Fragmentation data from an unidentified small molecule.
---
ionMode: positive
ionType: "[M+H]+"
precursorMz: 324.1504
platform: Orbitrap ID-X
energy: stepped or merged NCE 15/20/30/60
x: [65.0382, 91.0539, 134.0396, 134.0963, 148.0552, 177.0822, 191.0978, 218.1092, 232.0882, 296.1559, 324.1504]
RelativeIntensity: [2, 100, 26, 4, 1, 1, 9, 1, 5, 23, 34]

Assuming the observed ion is [M+H]+, M is 324.1504 - 1.0073 = 323.1431 Da.
Elemental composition C19H18FN3O (-0.8 ppm, RDBE 12), picked from 19 formulas within 5 ppm.
Product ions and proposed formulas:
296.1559 C18H19FN3+, loss of carbon monoxide (CO)
232.0882 C12H11FN3O+, loss of toluene (C7H8)
191.0978 C11H12FN2+, loss of C8H7NO
134.0963 C9H12N+, loss of C10H7FN2O
134.0396 C8H5FN+, loss of C11H14N2O
91.0539 C7H7+, loss of C12H12FN3O; benzyl/tropylium
Suggested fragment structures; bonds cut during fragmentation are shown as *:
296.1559 *CN(CCN(*)Cc1ccccc1)Cc1ccc(C#N)cc1F
232.0882 *N1CCN(Cc2ccc(C#N)cc2F)CC1=O
191.0978 *CCN(C*)Cc1ccc(C#N)cc1F
134.0963 *CCN(*)Cc1ccccc1
Identified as N#Cc1ccc(CN2CCN(Cc3ccccc3)C(=O)C2)c(F)c1 (molecular formula C19H18FN3O).
